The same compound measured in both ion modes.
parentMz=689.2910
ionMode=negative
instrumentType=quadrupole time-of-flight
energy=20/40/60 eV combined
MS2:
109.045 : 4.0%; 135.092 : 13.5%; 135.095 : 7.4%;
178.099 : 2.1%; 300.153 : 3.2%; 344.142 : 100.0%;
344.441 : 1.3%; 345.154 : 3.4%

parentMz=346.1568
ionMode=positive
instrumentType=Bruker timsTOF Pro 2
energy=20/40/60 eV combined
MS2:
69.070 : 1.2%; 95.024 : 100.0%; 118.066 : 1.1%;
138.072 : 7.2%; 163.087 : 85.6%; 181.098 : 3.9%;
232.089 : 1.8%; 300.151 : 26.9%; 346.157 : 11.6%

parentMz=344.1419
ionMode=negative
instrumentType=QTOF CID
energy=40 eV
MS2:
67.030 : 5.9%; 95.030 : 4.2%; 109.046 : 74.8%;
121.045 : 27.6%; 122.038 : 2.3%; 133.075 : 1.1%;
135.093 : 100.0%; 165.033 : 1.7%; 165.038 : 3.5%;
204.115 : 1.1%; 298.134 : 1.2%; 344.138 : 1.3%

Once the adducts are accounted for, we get 345.1491 from 689.2910 as [2M-H]-; 345.1495 from 346.1568 as [M+H]+; 345.1492 from 344.1419 as [M-H]-.
Write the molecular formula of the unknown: C18H20FN3O3. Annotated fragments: from the [M-H]- precursor, 135.093 C8H11N2-; 121.045 C8H6F-; 109.046 C7H6F-; 95.030 C6H4F-; 67.030 C3H3N2-. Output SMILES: O=C(NC(Cc1ccc(F)cc1)C(=O)O)c1ccn(C2CCCC2)n1.
